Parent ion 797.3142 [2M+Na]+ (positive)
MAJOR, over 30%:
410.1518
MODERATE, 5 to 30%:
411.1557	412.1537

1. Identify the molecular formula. C20H25N3O3S
2. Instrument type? Bruker timsTOF Pro 2
3. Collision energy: 20 eV
4. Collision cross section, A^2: 260.6
